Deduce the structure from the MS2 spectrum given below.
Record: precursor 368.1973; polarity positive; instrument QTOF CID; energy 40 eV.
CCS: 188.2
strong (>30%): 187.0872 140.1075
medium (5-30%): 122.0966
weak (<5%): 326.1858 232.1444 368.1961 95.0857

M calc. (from [M+H]+): 368.1973 - 1.0073 = 367.1900 Da
My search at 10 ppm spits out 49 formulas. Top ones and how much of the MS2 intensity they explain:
C14H25N9OS -0.7 ppm, 100%
C21H25N3O3 +1.2 ppm, 100%
C18H26FN3O4 -1.9 ppm, 100%
Rather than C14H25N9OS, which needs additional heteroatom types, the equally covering C21H25N3O3 is selected (+1.2 ppm, RDBE 11).
Assigned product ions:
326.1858 C19H24N3O2+, loss of ketene (C2H2O)
187.0872 C11H11N2O+, loss of C10H15NO2
140.1075 C8H14NO+, loss of C13H12N2O2
122.0966 C8H12N+, loss of C13H14N2O3
Each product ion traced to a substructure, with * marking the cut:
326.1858 *N1CCC(CCC(=O)Nc2cnccc2Oc2ccccc2)CC1
187.0872 *Nc1cnccc1Oc1ccccc1
140.1075 *CC1CCN(C(C)=O)CC1
Assigned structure CC(=O)N1CCC(CCC(=O)Nc2cnccc2Oc2ccccc2)CC1; molecular formula C21H25N3O3.
